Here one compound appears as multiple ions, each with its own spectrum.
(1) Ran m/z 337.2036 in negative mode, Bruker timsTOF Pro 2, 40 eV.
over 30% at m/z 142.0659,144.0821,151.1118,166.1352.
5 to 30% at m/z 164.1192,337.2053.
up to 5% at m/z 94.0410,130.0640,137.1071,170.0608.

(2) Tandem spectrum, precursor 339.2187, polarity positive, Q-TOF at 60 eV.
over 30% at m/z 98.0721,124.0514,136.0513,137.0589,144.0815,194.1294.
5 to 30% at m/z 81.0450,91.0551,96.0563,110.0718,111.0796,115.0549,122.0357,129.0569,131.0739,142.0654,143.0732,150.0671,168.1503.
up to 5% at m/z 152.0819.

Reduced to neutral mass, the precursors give 338.2109 from 337.2036 as [M-H]-; 338.2114 from 339.2187 as [M+H]+.
{"formula": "C20H26N4O", "fragments": "from the [M+H]+ precursor, 194.1294 C10H16N3O+, 144.0815 C10H10N+, 137.0589 C6H7N3O+, 136.0513 C6H6N3O+, 124.0514 C5H6N3O+", "smiles": "c1c(CCC(C)C)nn(C)c1NC(=O)Cc1c[nH]c2cc(C)ccc12"}
